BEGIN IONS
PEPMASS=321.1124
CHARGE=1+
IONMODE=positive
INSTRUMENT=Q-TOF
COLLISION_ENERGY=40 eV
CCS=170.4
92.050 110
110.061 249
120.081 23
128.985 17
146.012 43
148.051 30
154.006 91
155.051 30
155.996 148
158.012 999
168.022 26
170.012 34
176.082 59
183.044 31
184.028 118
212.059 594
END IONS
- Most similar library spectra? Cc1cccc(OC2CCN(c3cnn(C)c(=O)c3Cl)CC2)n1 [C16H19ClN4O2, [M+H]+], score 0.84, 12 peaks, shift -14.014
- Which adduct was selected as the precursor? [M+H]+
- Calc. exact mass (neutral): 320.1040
- Which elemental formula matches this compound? C15H17ClN4O2
- Suggested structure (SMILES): Cc1cccc(OC2CCN(c3cn[nH]c(=O)c3Cl)CC2)n1
